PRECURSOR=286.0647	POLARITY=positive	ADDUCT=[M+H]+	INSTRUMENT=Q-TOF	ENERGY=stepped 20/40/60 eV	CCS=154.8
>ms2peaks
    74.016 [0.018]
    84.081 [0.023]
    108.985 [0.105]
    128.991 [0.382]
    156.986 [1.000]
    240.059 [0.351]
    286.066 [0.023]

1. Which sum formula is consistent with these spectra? C13H13ClFNO3
2. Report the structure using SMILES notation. O=C(O)C1CCCCN1C(=O)c1cccc(F)c1Cl
